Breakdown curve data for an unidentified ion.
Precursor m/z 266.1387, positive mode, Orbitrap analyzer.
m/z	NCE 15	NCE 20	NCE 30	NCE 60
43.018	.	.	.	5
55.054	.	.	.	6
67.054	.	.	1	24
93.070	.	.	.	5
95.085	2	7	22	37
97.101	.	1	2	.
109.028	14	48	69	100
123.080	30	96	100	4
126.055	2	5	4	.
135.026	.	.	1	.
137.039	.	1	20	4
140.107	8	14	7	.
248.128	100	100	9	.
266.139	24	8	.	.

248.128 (C14H18NO3+) rules the low-energy spectrum, and 109.028 (C6H5O2+) rules the high-energy one.
1. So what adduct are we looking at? [M+H]+
2. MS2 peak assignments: 248.128 C14H18NO3+, 140.107 C8H14NO+, 123.080 C8H11O+, 109.028 C6H5O2+, 95.085 C7H11+, 67.054 C5H7+
3. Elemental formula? C14H19NO4
4. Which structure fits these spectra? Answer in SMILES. C1(NC(=O)c2ccoc2C)CCCCCC1C(=O)O
